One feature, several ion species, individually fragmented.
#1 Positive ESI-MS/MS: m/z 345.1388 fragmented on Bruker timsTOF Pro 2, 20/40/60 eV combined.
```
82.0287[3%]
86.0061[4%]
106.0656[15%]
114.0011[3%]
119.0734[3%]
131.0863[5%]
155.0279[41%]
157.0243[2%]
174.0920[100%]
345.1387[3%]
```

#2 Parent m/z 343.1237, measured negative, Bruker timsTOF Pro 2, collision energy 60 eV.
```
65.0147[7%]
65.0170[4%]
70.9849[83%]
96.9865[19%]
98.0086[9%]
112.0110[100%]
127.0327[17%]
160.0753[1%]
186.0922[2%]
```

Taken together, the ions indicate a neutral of 344.1315 from 345.1388 as [M+H]+; 344.1310 from 343.1237 as [M-H]-.
1. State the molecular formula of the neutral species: C17H20N4O2S
2. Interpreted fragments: from the [M-H]- precursor, 127.0327 C5H7N2S-; 112.0110 C4H4N2S-; 98.0086 C4H4NS-
3. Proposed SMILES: CNc1snc(C)c1C(=O)NCc1ccc(N2CCCC2=O)cc1
